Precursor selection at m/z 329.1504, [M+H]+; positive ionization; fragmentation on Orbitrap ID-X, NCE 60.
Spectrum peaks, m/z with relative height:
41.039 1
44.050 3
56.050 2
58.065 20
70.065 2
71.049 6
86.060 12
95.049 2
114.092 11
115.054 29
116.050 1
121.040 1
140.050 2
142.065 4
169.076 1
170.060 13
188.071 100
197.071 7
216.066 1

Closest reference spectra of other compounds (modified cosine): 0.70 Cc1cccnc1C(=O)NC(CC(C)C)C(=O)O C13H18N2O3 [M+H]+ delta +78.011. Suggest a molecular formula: C18H20N2O4. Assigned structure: O=C(c1cc(Oc2ccccc2)ccn1)N1CCOCC1CCO.
